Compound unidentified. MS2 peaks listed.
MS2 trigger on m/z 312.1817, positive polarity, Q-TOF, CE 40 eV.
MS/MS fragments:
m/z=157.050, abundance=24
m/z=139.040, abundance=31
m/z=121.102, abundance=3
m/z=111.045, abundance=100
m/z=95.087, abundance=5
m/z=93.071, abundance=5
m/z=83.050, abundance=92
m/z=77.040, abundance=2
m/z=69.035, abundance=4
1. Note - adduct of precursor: [M+H]+
2. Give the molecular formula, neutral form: C16H25NO5
3. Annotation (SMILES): CC1(CNC(=O)C2=CC(O)C(O)C(O)C2)CCOC1C1CC1
